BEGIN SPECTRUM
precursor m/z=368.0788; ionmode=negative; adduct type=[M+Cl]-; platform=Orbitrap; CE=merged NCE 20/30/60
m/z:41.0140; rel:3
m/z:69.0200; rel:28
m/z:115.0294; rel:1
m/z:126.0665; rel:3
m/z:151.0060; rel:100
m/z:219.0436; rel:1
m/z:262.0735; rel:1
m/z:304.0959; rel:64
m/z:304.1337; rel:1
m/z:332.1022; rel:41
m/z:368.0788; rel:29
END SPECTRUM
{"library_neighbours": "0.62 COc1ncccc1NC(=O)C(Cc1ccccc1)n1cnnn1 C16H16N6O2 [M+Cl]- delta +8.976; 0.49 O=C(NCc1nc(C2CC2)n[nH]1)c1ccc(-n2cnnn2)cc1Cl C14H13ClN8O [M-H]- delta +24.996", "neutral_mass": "333.1105", "formula": "C14H16ClN7O", "smiles": "c1nnnn1CCCC(=O)NCCn1cnc2cc(Cl)ccc21"}
